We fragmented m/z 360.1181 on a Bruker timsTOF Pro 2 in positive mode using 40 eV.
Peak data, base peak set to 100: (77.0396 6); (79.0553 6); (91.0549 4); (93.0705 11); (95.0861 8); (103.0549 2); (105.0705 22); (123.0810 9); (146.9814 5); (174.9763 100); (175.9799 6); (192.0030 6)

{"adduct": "[M+H]+", "formula": "C17H20ClF2NO3", "smiles": "CCOC1CC(NC(=O)c2cc(F)c(Cl)cc2F)C12CCOCC2"}
